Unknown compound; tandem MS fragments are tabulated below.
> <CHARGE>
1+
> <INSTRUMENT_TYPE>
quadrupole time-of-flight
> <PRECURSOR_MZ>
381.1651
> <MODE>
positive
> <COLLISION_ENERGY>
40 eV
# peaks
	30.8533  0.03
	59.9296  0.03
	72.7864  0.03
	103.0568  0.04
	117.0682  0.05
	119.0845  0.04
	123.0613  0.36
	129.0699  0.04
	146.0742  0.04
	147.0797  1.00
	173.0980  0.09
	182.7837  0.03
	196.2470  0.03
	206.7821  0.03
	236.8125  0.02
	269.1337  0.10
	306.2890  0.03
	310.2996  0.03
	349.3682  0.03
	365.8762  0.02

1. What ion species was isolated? [M+NH4]+
2. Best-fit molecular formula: C19H22FNO3S
3. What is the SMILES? c1(C(C)N(C)S(=O)(=O)CCc2ccc3c(c2)CCO3)ccccc1F
4. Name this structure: 2-(2,3-dihydro-1-benzofuran-5-yl)-N-[1-(2-fluorophenyl)ethyl]-N-methylethane-1-sulfonamide
